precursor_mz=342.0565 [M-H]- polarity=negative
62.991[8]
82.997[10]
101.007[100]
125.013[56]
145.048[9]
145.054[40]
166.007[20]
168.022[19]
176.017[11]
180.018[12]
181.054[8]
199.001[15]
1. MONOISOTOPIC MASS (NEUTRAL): 343.0645
2. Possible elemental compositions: C10H19Cl2N5O2S (+0.4 ppm), C15H18ClNO4S (-2.1 ppm), C16H13F4NOS (-4.7 ppm), C13H9N7O5 (-8.0 ppm), C22H8F3N (+8.4 ppm); 99 CHNOPSFCl formulas within 10 ppm
3. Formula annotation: C15H18ClNO4S
4. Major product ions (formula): 125.013 C7H6Cl-; 101.007 C4H5OS-; 62.991 CH3OS-
5. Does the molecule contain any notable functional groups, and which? carboxylic acid; amide; benzene ring; piperidine; aryl chloride
6. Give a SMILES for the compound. C1CC(C(=O)O)(S(C)=O)CCN1C(=O)c1ccc(Cl)cc1C
7. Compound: 1-(4-chloro-2-methylbenzoyl)-4-methanesulfinylpiperidine-4-carboxylic acid
8. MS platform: Bruker timsTOF Pro 2
9. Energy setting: 60 eV
10. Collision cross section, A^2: 179.9
